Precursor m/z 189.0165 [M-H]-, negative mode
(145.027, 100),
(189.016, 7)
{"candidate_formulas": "C6H2N6O2 (-0.8 ppm), C8H5F3O2 (-2.0 ppm), C11H4F2O (+4.0 ppm); 4 CHNOPSFCl formulas within 5 ppm", "formula": "C8H5F3O2", "precursor_ion": "C8H4F3O2-", "fragments": "145.027 C7H4F3-", "smiles": "O=C(O)c1cccc(C(F)(F)F)c1", "name": "3-(Trifluoromethyl)benzoic acid", "instrument": "Orbitrap ID-X", "collision_energy": "NCE 30%"}
